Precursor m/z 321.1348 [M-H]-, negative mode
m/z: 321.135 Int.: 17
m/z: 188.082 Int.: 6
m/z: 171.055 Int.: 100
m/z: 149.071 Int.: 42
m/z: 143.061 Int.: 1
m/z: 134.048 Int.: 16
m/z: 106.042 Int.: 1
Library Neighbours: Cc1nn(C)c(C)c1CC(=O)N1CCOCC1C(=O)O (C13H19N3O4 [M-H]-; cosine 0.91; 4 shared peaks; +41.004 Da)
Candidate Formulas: C13H19ClN8 (-0.1 ppm), C18H18N4O2 (-2.8 ppm), C12H23ClN4O4 (+4.0 ppm), C11H23N4O5P (+4.6 ppm); 21 CHNOPSFCl formulas within 5 ppm
Formula: C18H18N4O2
Precursor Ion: C18H17N4O2-
Fragments: 188.082 C10H10N3O-, 171.055 C10H7N2O-, 149.071 C8H9N2O-, 134.048 C7H6N2O-
Smiles: COc1ccc(C=NNC(=O)CCc2nc3ccccc3[nH]2)cc1
Instrument: Orbitrap ID-X
Collision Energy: NCE 20
